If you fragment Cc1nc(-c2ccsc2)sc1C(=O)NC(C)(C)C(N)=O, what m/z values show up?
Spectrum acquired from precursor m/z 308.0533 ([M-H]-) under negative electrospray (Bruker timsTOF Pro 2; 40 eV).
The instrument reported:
STRONG, >30%: 70.996
MEDIUM, 5-30%: 127.052 [C5H7N2O2-] 179.995 [C8H6NS2-]
